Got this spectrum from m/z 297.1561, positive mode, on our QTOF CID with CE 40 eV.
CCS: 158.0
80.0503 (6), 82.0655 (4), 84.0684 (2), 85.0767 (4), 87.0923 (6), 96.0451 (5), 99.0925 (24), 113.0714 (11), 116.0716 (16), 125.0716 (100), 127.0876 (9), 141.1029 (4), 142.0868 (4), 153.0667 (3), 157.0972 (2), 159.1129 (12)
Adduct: [M+H]+
Formula: C13H20N4O4
Fragments: 125.0716 C6H9N2O+, 116.0716 C5H10NO2+, 99.0925 C5H11N2+
Smiles: COCC(=O)N1CCN(C(=O)NCc2cc(C)no2)CC1
